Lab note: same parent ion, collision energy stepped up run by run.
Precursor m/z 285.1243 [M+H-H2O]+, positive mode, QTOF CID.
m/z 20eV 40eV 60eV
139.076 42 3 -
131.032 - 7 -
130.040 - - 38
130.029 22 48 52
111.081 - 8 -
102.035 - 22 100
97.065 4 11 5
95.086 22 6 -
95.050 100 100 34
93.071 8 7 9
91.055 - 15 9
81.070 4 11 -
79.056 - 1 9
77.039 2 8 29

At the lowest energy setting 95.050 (C6H7O+) is the base peak; at the highest, 102.035 (C7H4N+) is.
Fragments	139.076 C8H11O2+; 130.029 C8H4NO+; 102.035 C7H4N+; 97.065 C6H9O+; 95.086 C7H11+; 95.050 C6H7O+; 91.055 C7H7+; 81.070 C6H9+
Formula	C16H18N2O4
Smiles	N#Cc1ccc(C(=O)NCC(C(=O)O)C2CCOCC2)cc1
